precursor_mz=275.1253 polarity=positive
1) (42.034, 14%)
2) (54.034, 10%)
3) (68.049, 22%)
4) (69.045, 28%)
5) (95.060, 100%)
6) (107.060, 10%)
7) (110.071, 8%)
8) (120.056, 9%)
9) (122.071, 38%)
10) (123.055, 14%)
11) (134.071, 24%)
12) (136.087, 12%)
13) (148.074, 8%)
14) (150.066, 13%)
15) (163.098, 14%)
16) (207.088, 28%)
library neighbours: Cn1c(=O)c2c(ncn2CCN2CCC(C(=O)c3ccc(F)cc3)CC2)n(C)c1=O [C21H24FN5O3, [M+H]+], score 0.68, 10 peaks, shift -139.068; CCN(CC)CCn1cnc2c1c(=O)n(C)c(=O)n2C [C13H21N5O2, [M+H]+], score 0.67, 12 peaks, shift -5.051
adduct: [M+H]+
formula: C12H14N6O2
precursor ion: C12H15N6O2+
fragments: 207.088 C9H11N4O2+, 163.098 C8H11N4+, 148.074 C7H8N4+, 95.060 C5H7N2+, 69.045 C3H5N2+
smiles: Cn1c(=O)c2c(ncn2CCn2cccn2)n(C)c1=O
instrument: Orbitrap ID-X
collision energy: NCE 60%
